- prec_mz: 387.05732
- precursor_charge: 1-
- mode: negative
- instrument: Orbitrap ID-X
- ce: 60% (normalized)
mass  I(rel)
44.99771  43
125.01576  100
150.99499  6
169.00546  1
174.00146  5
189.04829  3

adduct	[M+HCOO]-
candidate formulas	C18H15ClN2OS (-0.7 ppm), C11H14F4N4S2 (-1.4 ppm), C7H11F5N4O6 (-2.2 ppm); 57 CHNOPSFCl formulas within 5 ppm
formula	C18H15ClN2OS
precursor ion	C19H16ClN2O3S-
fragments	150.99499 C8H4ClO-; 125.01576 C7H6Cl-
smiles	C(=O)(Cc1ccc(Cl)cc1)Nc1cccc(-c2csc(C)n2)c1
